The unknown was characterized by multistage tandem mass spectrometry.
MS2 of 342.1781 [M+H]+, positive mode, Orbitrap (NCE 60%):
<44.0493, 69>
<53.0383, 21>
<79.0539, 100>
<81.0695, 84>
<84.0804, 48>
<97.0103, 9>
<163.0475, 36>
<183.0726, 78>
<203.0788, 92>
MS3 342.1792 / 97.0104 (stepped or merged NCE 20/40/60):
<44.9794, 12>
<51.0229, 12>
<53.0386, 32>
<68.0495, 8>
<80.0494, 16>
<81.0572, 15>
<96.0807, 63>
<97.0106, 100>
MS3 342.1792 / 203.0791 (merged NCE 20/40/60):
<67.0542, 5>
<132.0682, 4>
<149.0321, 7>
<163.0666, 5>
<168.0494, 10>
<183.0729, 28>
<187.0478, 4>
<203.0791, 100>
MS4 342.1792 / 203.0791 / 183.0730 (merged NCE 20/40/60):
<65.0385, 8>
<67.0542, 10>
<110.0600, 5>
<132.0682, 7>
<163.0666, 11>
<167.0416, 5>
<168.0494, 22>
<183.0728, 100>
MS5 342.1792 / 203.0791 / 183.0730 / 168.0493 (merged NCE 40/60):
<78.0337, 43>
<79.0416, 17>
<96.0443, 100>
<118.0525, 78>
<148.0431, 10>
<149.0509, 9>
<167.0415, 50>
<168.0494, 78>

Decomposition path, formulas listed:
C17H23F3N3O+, minus C8H13NO gives C9H10F3N2+, minus FH gives C9H9F2N2+, minus CH3 gives C8H6F2N2+
Candidate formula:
C17H22F3N3O
What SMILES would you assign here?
C#CCCCCC(=O)N(C)CC1CCc2nc(C(F)(F)F)cn2C1
